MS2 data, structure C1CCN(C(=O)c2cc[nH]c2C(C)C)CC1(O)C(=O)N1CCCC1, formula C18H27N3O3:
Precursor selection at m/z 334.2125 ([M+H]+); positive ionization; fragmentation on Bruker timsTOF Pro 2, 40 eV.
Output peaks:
72.081 7
93.058 4
98.060 11
100.076 5
108.081 14
110.061 4
136.076 100
199.145 47
CCS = 180.2
